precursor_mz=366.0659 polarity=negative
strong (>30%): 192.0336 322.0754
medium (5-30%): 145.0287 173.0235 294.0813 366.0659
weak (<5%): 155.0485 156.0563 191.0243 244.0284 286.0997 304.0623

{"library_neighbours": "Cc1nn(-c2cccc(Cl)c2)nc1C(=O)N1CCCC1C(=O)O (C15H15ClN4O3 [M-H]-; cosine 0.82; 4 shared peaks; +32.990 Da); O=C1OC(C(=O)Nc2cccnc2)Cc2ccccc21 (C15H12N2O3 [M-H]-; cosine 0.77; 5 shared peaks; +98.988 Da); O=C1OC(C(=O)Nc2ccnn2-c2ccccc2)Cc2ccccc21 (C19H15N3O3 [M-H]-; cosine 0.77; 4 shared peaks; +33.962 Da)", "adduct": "[M-H]-", "neutral_mass": "367.0724", "formula": "C19H14ClN3O3", "fragments": "322.0754 C18H13ClN3O-, 294.0813 C17H13ClN3-, 192.0336 C9H7ClN3-", "smiles": "c1ccn(-c2cc(Cl)ccc2NC(=O)C2Cc3ccccc3C(=O)O2)n1", "instrument": "Bruker timsTOF Pro 2", "collision_energy": "stepped 20/40/60 eV", "ccs": "187.2"}
